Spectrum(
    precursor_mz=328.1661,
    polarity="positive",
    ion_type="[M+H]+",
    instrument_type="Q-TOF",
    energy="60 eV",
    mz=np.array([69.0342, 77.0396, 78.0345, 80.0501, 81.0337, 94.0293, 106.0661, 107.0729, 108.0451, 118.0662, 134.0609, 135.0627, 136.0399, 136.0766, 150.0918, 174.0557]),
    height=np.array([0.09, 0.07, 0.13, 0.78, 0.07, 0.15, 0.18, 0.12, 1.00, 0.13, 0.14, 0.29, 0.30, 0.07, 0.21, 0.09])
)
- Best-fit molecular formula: C18H21N3O3
- Structure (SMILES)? COc1cccc(N2CCN(C(=O)c3ncoc3C3CC3)CC2)c1
